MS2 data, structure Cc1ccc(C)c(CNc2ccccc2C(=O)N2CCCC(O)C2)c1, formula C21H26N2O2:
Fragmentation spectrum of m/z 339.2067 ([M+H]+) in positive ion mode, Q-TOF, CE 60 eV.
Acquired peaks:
m/z                Relative intensity Annotation
77.039             126                C6H5+
79.054             48                 C6H7+
91.054             472                C7H7+
103.054            101                C8H7+
104.059            129
117.070            123                C9H9+
119.086            1000               C9H11+
132.045            112                C8H6NO+
Ion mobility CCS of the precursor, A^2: 180.4
